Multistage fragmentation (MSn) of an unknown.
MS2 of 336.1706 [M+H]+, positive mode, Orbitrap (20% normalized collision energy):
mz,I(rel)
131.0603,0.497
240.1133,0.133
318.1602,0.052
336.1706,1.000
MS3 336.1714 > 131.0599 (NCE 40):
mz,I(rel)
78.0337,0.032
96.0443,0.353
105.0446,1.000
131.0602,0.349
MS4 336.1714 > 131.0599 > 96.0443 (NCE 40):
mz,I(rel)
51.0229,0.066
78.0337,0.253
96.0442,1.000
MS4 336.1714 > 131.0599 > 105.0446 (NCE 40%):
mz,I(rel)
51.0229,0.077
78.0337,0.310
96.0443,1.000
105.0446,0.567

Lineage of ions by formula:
C20H22N3O2+ -(C12H15NO2)-> C8H7N2+ -(C2H2)-> C6H5N2+
Q: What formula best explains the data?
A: C20H21N3O2
Q: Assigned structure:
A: O=C(Nc1cccc(OCc2cn3ccccc3n2)c1)C1CCCC1
